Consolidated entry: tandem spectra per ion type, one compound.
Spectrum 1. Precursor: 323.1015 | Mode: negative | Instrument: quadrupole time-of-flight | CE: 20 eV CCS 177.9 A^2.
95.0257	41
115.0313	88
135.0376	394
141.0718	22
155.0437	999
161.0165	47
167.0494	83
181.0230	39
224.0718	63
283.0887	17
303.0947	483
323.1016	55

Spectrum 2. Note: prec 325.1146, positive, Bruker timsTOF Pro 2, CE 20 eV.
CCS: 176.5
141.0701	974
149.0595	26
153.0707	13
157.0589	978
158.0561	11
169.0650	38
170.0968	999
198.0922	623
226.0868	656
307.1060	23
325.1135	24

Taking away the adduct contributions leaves 324.1088 from 323.1015 as [M-H]-, 324.1073 from 325.1146 as [M+H]+.
What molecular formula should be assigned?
C16H15F3N2O2
Fragment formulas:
from the [M-H]- precursor, 303.0947 C16H13F2N2O2-, 167.0494 C12H7O-, 155.0437 C4H6F3N2O-, 135.0376 C4H5F2N2O-, 115.0313 C4H4FN2O-
State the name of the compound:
2-[2-(naphthalen-2-yl)acetamido]-N-(2,2,2-trifluoroethyl)acetamide
2D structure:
C(F)(F)(F)CNC(=O)CNC(=O)Cc1ccc2ccccc2c1
